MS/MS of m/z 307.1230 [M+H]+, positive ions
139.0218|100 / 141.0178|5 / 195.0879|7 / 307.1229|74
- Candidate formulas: C9H21F3N4S2 (-0.8 ppm), C14H18N4O2S (+2.2 ppm), C11H16F6N2O (-3.1 ppm), C8H21Cl2FN6O (+6.3 ppm); 41 CHNOPSFCl formulas within 10 ppm
- State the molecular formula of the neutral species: C14H18N4O2S
- Main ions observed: 195.0879 C8H11N4O2+; 139.0218 C7H7OS+
- Give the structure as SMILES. s1ccc(CC)c1C(=O)N1CCOC(c2nncn2C)C1
- Instrument: Bruker timsTOF Pro 2
- Energy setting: 20 eV
- CCS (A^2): 165.5
